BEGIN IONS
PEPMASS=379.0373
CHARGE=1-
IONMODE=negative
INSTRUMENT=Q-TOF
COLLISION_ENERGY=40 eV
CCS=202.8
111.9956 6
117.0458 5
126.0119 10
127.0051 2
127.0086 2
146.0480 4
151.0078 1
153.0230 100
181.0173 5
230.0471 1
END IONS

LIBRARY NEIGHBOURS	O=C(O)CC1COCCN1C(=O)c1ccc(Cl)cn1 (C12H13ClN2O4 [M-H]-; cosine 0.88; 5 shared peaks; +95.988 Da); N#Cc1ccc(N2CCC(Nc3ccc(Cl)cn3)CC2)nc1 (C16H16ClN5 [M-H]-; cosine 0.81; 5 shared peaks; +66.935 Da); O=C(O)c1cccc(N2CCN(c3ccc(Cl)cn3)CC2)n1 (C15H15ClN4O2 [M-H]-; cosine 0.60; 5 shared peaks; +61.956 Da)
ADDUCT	[M-H]-
NEUTRAL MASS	380.0443
CANDIDATE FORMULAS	C16H14Cl2N4O3 (+0.7 ppm), C12H15ClFN4O5P (-1.8 ppm), C10H8F4N8O2S (+4.9 ppm), C10H16Cl2F2N4O5 (-5.3 ppm); 201 CHNOPSFCl formulas within 10 ppm
FORMULA	C16H14Cl2N4O3
SMILES	O=C(O)c1ccc(C(=O)N2CCN(c3ncc(Cl)cc3Cl)CC2)cn1
